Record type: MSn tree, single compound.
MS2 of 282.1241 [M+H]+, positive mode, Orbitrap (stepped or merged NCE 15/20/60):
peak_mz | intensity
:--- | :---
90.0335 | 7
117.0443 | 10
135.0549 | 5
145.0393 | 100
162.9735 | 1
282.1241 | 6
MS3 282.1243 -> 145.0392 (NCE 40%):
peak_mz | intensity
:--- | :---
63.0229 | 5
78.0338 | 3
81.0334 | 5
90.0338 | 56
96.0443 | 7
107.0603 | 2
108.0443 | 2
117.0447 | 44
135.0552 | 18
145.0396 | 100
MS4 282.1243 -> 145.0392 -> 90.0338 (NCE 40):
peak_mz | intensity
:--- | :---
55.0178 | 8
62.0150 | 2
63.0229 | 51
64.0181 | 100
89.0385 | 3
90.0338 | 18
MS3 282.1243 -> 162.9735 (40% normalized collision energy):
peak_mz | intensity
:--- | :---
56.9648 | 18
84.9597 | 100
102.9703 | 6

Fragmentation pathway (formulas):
C16H16N3O2+ -(C8H11NO)-> C8H5N2O+ -(C2HNO)-> C6H4N+
Formula	C16H15N3O2
Smiles	COc1cc(C)ccc1NC(=O)c1cnn2ccccc12
